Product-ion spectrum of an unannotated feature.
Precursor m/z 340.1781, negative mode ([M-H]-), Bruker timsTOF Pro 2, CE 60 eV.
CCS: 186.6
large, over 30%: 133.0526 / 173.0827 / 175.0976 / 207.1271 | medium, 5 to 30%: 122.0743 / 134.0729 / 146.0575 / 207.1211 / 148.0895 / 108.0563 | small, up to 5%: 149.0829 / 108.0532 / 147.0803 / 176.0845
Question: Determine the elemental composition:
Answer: C18H23N5O2
Question: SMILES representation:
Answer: COC1CC(c2nc(C3CC3)n[nH]2)N(C(=O)Cc2ccc(C)nc2)C1
